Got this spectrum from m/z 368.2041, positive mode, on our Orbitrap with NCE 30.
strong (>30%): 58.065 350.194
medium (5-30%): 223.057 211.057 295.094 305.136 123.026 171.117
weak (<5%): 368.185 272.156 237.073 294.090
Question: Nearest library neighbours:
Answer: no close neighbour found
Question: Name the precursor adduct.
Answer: [M+H]+
Question: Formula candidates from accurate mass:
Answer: C23H29NOS (-0.4 ppm), C17H28F3NO4 (-0.6 ppm), C17H32Cl2FN3 (+3.0 ppm), C15H28ClF2N5O (+4.8 ppm); 18 CHNOPSFCl formulas within 5 ppm
Question: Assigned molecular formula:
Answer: C23H29NOS
Question: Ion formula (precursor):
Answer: C23H30NOS+
Question: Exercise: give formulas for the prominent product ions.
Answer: 350.194 C23H28NS+; 223.057 C15H11S+; 58.065 C3H8N+
Question: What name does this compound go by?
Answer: 11-)2-)(dimethylamino)methyl(cyclohexyl(-6H-benzo)c()1(benzothiepin-11-ol
Question: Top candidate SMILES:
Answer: CN(C)CC1CCCCC1C1(O)c2ccccc2CSc2ccccc21
